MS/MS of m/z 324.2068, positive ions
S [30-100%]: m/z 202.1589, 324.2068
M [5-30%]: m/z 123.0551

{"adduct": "[M+H]+", "candidate_formulas": "C20H25N3O (-0.7 ppm), C12H29N5O3S (+1.3 ppm), C13H22FN9 (+4.0 ppm), C17H26FN3O2 (-4.3 ppm); 7 CHNOPSFCl formulas within 5 ppm", "formula": "C20H25N3O", "fragments": "202.1589 C14H20N+, 123.0551 C6H7N2O+", "smiles": "O=C(CCc1ncc[nH]1)N1C2CCC1CC(Cc1ccccc1)C2", "instrument": "Orbitrap ID-X", "collision_energy": "NCE 20"}
